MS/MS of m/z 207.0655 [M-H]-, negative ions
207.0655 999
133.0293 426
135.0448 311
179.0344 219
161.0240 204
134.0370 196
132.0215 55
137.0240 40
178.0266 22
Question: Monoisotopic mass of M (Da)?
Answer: 208.0736
Question: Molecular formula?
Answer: C11H12O4
Question: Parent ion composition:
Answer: C11H11O4-
Question: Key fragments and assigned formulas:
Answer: 179.0344 C9H7O4-; 135.0448 C8H7O2-; 133.0293 C8H5O2-
Question: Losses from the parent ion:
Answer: C2H4 (ethylene) to 179.0344
Question: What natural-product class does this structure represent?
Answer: Shikimates and Phenylpropanoids > Phenylpropanoids (C6-C3) > Cinnamic acids and derivatives
Question: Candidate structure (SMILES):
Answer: CCOC(=O)C=Cc1ccc(O)c(O)c1
Question: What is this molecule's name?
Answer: Ethyl caffeate
Question: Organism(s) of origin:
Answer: Solanum melongena, Vincetoxicum shaanxiense, Ligularia veitchiana, Cichorium endivia and others
Question: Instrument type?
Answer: Orbitrap ID-X
Question: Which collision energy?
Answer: stepped or merged NCE 20/30/60
